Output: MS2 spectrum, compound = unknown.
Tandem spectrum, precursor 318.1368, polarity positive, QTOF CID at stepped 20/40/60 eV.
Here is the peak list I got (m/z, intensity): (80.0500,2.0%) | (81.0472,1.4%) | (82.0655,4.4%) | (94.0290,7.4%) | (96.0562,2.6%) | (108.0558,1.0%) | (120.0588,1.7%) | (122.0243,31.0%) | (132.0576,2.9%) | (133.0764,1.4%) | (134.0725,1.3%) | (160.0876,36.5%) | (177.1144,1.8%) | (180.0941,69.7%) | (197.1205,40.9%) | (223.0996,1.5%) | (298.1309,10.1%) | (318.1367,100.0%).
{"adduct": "[M+H]+", "formula": "C15H16FN5O2", "smiles": "O=C(NCC1CC(F)CN1c1cccnn1)c1ccc(O)nc1"}
